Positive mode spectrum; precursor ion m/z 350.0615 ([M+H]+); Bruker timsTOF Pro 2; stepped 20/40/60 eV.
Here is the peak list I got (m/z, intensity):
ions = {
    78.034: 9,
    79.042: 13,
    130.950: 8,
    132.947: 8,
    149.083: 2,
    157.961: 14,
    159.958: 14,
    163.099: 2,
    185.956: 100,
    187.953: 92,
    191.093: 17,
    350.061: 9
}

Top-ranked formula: C14H16BrN5O. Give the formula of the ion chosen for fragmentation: C14H17BrN5O+. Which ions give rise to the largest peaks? 191.093 C9H11N4O+, 185.956 C6H5BrNO+, 157.961 C5H5BrN+, 79.042 C5H5N+, 78.034 C5H4N+. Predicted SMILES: N1(c2ncccn2)CCN(C(=O)c2cc(Br)cn2C)CC1.
